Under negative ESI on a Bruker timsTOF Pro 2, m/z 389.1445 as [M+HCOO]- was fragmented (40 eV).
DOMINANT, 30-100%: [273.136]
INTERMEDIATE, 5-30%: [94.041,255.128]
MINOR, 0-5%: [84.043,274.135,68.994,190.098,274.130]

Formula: C15H19F3N4O2
Groups: amide, alcohol, piperidine, pyrrolidine, trifluoromethyl
Smiles: O=C(C1CCN(c2cnccn2)CC1)N1CCC(O)(C(F)(F)F)C1
